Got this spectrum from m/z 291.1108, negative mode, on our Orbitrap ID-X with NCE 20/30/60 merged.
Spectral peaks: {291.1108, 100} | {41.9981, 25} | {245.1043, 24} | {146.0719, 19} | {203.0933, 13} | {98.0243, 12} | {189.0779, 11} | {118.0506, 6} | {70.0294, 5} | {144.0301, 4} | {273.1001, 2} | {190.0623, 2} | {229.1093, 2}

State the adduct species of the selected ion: [M-H]-
What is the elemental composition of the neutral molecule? C13H16N4O4
SMILES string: Cc1cc2ncc(C(=O)NCC(C)(O)C(=O)O)c(C)n2n1
